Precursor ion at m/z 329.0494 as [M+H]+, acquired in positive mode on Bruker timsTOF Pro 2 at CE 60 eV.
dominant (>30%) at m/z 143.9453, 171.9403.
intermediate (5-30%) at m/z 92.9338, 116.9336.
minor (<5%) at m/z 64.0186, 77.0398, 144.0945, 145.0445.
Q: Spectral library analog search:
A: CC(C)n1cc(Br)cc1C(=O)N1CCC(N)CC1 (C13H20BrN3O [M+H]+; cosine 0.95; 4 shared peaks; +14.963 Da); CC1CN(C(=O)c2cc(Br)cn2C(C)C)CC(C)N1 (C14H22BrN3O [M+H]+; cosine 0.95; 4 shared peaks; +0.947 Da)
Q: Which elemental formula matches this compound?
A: C13H17BrN2O3
Q: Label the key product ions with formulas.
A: 171.9403 C5H3BrNO+; 143.9453 C4H3BrN+
Q: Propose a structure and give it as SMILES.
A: CC(C)n1cc(Br)cc1C(=O)N(CC(=O)O)C1CC1
